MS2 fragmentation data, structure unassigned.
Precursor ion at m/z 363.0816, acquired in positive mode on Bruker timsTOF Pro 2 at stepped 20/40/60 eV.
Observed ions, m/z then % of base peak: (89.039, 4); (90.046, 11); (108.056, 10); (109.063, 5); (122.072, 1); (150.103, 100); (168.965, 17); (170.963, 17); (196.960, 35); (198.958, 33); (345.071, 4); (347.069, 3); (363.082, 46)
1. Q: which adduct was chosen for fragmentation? [M+H]+
2. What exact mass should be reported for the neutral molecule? 362.0742
3. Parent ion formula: C16H20BrN4O+
4. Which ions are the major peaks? 196.960 C8H6BrO+; 168.965 C7H6Br+; 150.103 C8H12N3+; 108.056 C5H6N3+; 90.046 C7H6+
5. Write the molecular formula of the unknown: C16H19BrN4O
6. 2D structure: Cc1cccc(Br)c1C(=O)NCCc1nnc2n1CCCC2
